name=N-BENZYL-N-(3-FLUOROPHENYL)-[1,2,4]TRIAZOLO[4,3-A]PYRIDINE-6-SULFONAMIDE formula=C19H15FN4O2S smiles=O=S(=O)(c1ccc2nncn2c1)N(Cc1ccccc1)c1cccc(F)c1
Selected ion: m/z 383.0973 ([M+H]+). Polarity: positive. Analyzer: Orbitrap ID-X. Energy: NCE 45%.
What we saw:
91.0542:24[C7H7+] 95.0477:2 119.0477:100[C6H5N3+] 120.0556:6[C6H6N3+] 124.0557:4[C7H7FN+] 136.0506:7 151.0376:12 184.0176:5[C6H6N3O2S+] 200.0871:26[C13H11FN+] 201.0948:51[C13H12FN+] 227.0729:47 228.0807:22 291.0349:7[C12H8FN4O2S+] 292.0426:51 383.0969:4[C19H16FN4O2S+]
